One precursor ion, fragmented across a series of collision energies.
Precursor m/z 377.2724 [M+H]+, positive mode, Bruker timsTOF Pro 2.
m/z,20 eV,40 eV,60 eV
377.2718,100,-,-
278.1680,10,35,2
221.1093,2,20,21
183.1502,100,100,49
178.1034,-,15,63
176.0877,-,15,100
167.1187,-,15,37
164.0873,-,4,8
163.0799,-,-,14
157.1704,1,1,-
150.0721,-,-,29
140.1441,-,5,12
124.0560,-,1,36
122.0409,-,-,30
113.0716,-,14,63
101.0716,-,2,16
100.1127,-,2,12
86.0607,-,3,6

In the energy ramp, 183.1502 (C10H19N2O+) starts as the base peak and 176.0877 (C11H11FN+) ends as it.
{"formula": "C21H33FN4O", "smiles": "CC1CCCCN1C(C)CNC(=O)NCC1CCN(c2ccc(F)cc2)C1"}
